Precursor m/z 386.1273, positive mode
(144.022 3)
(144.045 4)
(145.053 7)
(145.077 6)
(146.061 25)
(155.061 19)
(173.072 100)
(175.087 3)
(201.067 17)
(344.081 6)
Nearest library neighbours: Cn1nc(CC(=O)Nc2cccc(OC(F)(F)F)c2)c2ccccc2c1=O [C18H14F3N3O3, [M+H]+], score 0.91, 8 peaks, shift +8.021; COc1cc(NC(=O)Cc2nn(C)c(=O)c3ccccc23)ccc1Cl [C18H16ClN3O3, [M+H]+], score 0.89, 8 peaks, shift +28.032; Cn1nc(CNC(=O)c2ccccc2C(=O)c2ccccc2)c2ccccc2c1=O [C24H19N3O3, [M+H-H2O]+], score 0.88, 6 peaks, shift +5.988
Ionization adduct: [M+H]+
Predicted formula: C20H20ClN3O3
Which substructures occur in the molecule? amide; benzene ring; aryl chloride
Putative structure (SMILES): CC(C)Oc1ccc(NC(=O)Cc2nn(C)c(=O)c3ccccc23)cc1Cl
MS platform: Bruker timsTOF Pro 2
Which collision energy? 40 eV
CCS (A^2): 196.0
